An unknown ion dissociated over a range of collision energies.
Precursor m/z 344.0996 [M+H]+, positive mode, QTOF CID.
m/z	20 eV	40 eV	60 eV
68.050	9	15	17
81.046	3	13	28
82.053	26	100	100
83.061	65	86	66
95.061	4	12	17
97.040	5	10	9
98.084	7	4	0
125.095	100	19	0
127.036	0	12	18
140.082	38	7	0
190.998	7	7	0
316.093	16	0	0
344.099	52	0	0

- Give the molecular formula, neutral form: C13H15F2N5O2S
- Predicted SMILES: Cc1cc(F)c(S(=O)(=O)NC2CNCC2n2ccnn2)cc1F
